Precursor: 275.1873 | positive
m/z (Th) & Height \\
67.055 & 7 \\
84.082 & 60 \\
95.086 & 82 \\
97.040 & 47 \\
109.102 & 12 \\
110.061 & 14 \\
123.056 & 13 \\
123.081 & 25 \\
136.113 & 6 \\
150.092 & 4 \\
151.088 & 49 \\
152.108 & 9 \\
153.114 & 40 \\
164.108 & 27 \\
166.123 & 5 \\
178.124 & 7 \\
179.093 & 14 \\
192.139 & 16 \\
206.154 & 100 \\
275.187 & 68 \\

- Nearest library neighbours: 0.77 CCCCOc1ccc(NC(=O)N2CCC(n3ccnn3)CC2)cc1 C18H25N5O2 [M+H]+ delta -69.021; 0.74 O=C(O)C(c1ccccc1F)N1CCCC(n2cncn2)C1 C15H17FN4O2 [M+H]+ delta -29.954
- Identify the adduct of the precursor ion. [M+H]+
- Monoisotopic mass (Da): 274.1794
- Possible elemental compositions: C12H23FN4O2 (-1.8 ppm), C15H22N4O (+2.4 ppm), C13H27N2O2P (-3.6 ppm), C12H26N4OS (-9.9 ppm); 9 CHNOPSFCl formulas within 10 ppm
- What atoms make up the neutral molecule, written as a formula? C15H22N4O
- Do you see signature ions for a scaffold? 84.082 = tetrahydropyridinium (piperidine type)
- 2D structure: n1nccn1C1CCN(C(=O)C(C2CC2)C2CC2)CC1
- MS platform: Bruker timsTOF Pro 2
- Collision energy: 20 eV
- CCS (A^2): 161.8
